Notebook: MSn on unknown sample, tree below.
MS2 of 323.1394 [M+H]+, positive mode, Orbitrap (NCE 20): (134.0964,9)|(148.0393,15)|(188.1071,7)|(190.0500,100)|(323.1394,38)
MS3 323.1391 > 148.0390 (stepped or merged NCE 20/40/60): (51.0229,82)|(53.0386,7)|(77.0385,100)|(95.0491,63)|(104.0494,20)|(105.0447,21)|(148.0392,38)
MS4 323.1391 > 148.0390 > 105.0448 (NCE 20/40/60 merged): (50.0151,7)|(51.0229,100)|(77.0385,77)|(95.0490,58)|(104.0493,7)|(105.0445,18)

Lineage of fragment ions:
C19H19N2O3+ -(C11H13NO)-> C8H6NO2+
Formula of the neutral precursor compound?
C19H18N2O3
Structure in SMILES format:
O=C(CCn1c(=O)oc2ccccc21)N1CCc2ccccc2C1
